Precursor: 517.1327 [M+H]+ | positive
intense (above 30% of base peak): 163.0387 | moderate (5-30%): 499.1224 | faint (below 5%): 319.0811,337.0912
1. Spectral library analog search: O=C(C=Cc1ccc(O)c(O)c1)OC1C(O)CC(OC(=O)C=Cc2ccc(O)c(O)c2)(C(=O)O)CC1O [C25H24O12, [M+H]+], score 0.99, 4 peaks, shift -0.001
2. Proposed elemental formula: C25H24O12
3. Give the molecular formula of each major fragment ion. 499.1224 C25H23O11+; 319.0811 C16H15O7+; 163.0387 C9H7O3+
4. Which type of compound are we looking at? Organic oxygen compounds > Organooxygen compounds > Alcohols and polyols
5. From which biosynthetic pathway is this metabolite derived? Shikimates and Phenylpropanoids / Phenylpropanoids (C6-C3)
6. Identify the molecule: Dicaffeoylquinic acid
7. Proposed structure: O=C(C=Cc1ccc(O)c(O)c1)OC1CC(O)(C(=O)O)CC(OC(=O)C=Cc2ccc(O)c(O)c2)C1O
8. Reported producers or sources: Ipomoea batatas, Solidago canadensis and 45 more
9. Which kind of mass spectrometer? Orbitrap ID-X
10. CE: NCE 15%
